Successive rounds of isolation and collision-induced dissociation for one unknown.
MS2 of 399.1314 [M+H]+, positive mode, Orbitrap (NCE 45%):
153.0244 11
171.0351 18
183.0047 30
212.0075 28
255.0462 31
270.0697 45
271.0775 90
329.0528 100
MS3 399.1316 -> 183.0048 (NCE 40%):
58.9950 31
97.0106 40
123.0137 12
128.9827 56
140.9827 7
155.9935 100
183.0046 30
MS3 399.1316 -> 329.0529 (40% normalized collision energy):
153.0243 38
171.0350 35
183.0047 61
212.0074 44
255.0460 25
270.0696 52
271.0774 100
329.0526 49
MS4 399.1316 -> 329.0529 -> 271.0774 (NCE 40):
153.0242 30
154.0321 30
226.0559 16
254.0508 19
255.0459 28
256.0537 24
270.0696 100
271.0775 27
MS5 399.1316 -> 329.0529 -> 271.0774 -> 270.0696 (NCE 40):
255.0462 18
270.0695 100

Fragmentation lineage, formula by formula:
C20H23N4OS2+ -(C5H10)-> C15H13N4OS2+
Question: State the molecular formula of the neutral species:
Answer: C20H22N4OS2
Question: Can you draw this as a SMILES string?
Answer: CCCCCSc1nnc2n(-c3ccccc3)c(=O)c3c(C)c(C)sc3n12
